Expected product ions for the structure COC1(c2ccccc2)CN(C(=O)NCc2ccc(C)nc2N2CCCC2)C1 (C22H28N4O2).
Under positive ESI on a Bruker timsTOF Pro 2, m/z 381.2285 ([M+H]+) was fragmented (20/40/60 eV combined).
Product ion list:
381.230 <19%>(C22H29N4O2+) 218.130 <78%>(C12H16N3O+) 190.087 <3%>(C11H12NO2+) 175.124 <100%>(C11H15N2+) 173.108 <4%>(C11H13N2+) 163.124 <48%>(C10H15N2+) 161.108 <5%>(C10H13N2+) 160.100 <3%>(C10H12N2+) 146.092 <3%> 145.078 <3%>(C9H9N2+) 144.081 <2%>(C10H10N+) 130.065 <3%>(C9H8N+) 121.076 <3%>(C7H9N2+) 106.066 <21%>(C7H8N+) 91.055 <3%>(C7H7+) 79.055 <3%>(C6H7+) 77.039 <3%>(C6H5+)
